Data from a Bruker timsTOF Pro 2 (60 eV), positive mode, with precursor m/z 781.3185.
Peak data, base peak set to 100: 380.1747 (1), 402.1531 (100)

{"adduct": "[2M+Na]+", "formula": "C20H21N5O3", "precursor_ion": "C40H42N10NaO6+", "fragments": "402.1531 C20H21N5NaO3+"}
